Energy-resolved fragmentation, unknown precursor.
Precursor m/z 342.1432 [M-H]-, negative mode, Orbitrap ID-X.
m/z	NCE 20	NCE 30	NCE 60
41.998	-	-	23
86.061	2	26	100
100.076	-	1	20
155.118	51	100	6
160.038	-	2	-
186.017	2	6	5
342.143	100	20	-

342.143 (C16H19F3N3O2-) dominates at low energy and 86.061 (C4H8NO-) at high energy.
Fragments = 155.118 C8H15N2O-; 100.076 C5H10NO-; 86.061 C4H8NO-; 41.998 CNO-
Formula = C16H20F3N3O2
Smiles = CC(C)C(=O)N1CCN(C(=O)Nc2ccccc2C(F)(F)F)CC1
